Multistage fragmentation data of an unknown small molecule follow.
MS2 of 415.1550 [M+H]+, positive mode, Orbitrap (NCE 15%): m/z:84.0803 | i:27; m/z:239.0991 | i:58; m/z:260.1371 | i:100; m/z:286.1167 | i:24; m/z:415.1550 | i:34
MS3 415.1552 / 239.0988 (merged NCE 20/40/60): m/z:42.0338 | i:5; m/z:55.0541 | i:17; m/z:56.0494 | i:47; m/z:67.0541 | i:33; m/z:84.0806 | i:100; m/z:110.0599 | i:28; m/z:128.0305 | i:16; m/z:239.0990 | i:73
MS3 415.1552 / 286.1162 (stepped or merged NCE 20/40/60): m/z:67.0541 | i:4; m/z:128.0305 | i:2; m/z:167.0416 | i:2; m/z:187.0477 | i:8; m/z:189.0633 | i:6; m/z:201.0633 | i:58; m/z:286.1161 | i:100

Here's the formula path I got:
C19H20F5N4O+, minus C7H7F3N2 gives C12H13F2N2O+
C19H20F5N4O+, minus C6H5F2N gives C13H15F3N3O+
1. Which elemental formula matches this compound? C19H19F5N4O
2. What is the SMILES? CN(c1ncccc1C(F)(F)F)C1CCCN(C(=O)Nc2c(F)cccc2F)C1
